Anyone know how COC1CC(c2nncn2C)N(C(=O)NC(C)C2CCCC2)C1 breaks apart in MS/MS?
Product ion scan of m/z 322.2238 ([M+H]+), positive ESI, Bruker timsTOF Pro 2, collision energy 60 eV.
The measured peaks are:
- STRONG: 68.049 [C4H6N+] / 84.055 [C3H6N3+]
- MEDIUM: 100.076 [C5H10NO+]
Ion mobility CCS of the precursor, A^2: 182.0
